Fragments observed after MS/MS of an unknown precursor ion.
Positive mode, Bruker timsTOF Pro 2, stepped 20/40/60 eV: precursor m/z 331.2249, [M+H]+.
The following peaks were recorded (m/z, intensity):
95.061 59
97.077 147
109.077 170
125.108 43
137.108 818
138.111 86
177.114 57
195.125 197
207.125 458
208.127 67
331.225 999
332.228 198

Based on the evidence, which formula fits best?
C17H26N6O
Please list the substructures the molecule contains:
alcohol, aniline nitrogen, pyrrolidine, pyrazole, pyrimidine
Identify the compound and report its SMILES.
CC(C)c1nn(C)cc1CNc1cc(N2CCCC2CO)ncn1
